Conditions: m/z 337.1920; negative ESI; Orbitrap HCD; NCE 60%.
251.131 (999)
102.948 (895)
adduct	[M-H]-
formula	C21H26N2O2
fragments	251.131 C17H17NO-
groups	amide, tertiary amine, benzene ring, morpholine
smiles	CC(C)c1ccccc1NC(=O)c1ccc(CN2CCOCC2)cc1
